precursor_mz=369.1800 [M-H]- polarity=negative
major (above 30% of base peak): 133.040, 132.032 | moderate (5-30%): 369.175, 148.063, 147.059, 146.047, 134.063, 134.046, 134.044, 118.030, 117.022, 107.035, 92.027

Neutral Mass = 370.1866
Candidate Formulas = C21H29ClF2O (-0.6 ppm), C17H22N8O2 (+1.9 ppm), C18H33ClF2OS (-9.7 ppm); 62 CHNOPSFCl formulas within 10 ppm
Formula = C17H22N8O2
Smiles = COCCN1C(=O)CC(CNc2ncnc3[nH]ncc23)C1c1cnn(C)c1
Instrument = Bruker timsTOF Pro 2
Collision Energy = 60 eV
Ccs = 185.2
